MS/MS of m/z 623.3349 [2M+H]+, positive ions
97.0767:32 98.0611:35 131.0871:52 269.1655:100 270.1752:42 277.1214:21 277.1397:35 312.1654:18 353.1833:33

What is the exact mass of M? 311.1634. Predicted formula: C18H21N3O2. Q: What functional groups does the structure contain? amide, benzene ring. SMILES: Cn1cc(NC(=O)CC2CCCc3ccccc32)cc1C(N)=O. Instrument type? Bruker timsTOF Pro 2. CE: 60 eV. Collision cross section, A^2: 241.9.
